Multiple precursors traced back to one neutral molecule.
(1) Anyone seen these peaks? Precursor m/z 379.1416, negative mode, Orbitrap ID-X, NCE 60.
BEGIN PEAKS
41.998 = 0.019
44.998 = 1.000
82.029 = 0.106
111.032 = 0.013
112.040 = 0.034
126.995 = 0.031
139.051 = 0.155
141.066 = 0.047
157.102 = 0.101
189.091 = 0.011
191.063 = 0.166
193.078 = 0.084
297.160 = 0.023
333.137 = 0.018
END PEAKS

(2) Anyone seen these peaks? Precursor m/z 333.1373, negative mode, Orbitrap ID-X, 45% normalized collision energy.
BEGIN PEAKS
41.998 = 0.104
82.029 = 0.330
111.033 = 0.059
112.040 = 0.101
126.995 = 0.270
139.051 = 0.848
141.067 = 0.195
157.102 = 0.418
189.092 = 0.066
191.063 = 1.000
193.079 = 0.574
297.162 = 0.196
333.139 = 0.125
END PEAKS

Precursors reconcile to 334.1434 from 379.1416 as [M+HCOO]-, 334.1446 from 333.1373 as [M-H]-.
Formula	C18H23ClN2O2
Fragments	from the [M-H]- precursor, 193.079 C12H14Cl-, 191.063 C12H12Cl-, 157.102 C12H13-, 139.051 C6H7N2O2-, 82.029 C4H4NO-
Smiles	O=C1CCC(C(=O)NCC2(c3ccc(Cl)cc3)CCCCC2)N1
